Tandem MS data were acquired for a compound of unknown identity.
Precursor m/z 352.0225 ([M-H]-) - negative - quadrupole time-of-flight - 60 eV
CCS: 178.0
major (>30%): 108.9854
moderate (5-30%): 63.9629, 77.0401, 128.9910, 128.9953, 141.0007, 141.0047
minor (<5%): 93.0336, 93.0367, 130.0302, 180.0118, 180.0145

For [M-H]- the neutral molecule weighs 352.0225 + 1.0073 = 353.0298.
Formula: C16H13ClFNO3S, +2.6 ppm, RDBE 10 (one of 131 candidates at 10 ppm).
MS2 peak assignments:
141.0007 C6H5O2S-, loss of C10H7ClFNO
130.0302 C8H4NO-, loss of C8H8ClFO2S
128.9910 C6H3ClF-, loss of C10H9NO3S
108.9854 C6H2Cl-, loss of C10H10FNO3S
77.0401 C6H5-, loss of C10H7ClFNO3S
63.9629 O2S-, loss of C16H12ClFNO
The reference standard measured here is 4-chloro-N-(1,1-dioxo-3,4-dihydro-2H-1lambda6-benzothiopyran-4-yl)-2-fluorobenzamide, C16H13ClFNO3S, O=C(NC1CCS(=O)(=O)c2ccccc21)c1ccc(Cl)cc1F.
